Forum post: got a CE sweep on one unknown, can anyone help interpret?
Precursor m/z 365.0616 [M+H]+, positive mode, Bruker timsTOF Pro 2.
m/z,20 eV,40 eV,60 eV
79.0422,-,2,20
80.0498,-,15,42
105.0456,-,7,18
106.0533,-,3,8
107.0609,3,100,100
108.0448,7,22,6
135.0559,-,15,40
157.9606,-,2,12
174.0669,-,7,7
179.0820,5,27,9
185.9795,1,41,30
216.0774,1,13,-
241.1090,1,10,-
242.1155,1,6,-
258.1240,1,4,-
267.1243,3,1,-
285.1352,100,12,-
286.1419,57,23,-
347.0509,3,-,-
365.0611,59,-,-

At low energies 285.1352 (C15H17N4O2+) dominates the spectrum; 107.0609 (C6H7N2+) does so at high energies.
FORMULA: C15H17BrN4O2
NAME: rac-(5R,7S)-N-[(3-bromopyridin-4-yl)methyl]-5,7-dimethyl-1H,4H,5H,7H-pyrano[3,4-c]pyrazole-3-carboxamide
SMILES: [nH]1nc(C(=O)NCc2ccncc2Br)c2c1C(C)OC(C)C2
